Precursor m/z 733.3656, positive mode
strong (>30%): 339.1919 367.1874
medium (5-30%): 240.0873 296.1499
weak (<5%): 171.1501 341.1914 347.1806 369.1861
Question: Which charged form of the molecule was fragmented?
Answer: [2M+H]+
Question: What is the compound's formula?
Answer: C16H28F2N2O3S
Question: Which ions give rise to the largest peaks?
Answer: 171.1501 C9H19N2O+
Question: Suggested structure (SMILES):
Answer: CC(C)CC1C(=O)NCCCN1S(=O)(=O)CC1CCCCC1(F)F
Question: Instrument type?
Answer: Bruker timsTOF Pro 2
Question: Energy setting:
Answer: 40 eV
Question: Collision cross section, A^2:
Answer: 265.8
